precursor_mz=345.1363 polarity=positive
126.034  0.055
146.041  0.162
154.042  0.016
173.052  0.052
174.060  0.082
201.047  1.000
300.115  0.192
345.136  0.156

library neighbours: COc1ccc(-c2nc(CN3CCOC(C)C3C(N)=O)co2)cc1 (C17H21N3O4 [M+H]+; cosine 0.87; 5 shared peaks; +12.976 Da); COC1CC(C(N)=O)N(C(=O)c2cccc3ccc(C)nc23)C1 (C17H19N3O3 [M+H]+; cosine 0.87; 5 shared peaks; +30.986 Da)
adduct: [M+H]+
candidate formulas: C17H17FN4O3 (+1.6 ppm), C11H19F3N4O5 (-5.0 ppm), C12H26ClN2O5P (+6.5 ppm), C12H24O11 (-8.2 ppm); 72 CHNOPSFCl formulas within 10 ppm
formula: C17H17FN4O3
smiles: COC1CC(C(N)=O)N(C(=O)c2ccc(-c3cncnc3)cc2F)C1
name: (2S,4S)-1-[2-fluoro-4-(pyrimidin-5-yl)benzoyl]-4-methoxypyrrolidine-2-carboxamide
instrument: Bruker timsTOF Pro 2
collision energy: 20/40/60 eV combined
ccs: 265.2
